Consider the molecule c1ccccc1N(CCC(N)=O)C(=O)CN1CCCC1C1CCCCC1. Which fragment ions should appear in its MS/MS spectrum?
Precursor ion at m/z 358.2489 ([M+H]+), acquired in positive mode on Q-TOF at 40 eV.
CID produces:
    70.066  0.11 [C4H8N+]
    81.070  0.02 [C6H9+]
    84.081  1.00 [C5H10N+]
    95.086  0.02 [C7H11+]
    106.066  0.05 [C7H8N+]
    135.117  0.02 [C10H15+]
    166.160  0.93 [C11H20N+]
